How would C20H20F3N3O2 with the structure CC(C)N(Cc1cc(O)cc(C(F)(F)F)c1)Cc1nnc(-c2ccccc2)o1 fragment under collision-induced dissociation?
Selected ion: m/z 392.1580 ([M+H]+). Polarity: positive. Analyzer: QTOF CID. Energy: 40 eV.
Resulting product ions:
#m/z	Abund
175.037	1.00
204.064	0.37
246.111	0.43
Ion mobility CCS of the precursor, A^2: 194.0
